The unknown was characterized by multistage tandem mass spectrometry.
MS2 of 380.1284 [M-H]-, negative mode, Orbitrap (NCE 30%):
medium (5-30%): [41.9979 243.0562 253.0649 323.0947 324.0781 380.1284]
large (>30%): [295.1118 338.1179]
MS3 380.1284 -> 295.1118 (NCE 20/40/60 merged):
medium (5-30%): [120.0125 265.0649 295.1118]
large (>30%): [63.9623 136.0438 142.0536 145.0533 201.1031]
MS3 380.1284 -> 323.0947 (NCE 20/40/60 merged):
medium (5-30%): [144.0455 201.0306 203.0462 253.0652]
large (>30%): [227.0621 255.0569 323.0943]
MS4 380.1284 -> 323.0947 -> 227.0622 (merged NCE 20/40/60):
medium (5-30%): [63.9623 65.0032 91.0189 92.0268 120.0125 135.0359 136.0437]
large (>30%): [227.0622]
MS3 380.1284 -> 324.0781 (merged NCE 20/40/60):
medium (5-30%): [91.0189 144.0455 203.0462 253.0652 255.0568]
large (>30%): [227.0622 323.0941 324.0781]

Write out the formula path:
C17H22N3O5S- -(C3H3NO2)-> C14H19N2O3S-
Formula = C17H23N3O5S
Smiles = COc1ccc(-c2c(C)noc2NC(C)=O)cc1S(=O)(=O)NC(C)(C)C
Name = N-{4-[3-(TERT-BUTYLSULFAMOYL)-4-METHOXYPHENYL]-3-METHYL-1,2-OXAZOL-5-YL}ACETAMIDE
